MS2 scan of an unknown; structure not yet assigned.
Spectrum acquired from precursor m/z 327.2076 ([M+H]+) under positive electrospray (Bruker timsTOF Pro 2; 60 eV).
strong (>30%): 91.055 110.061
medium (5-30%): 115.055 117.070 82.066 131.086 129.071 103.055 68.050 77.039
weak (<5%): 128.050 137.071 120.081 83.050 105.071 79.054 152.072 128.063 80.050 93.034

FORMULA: C20H26N2O2
SMILES: Cc1noc(C)c1CCC(=O)N1CC(c2ccccc2)(C(C)C)C1
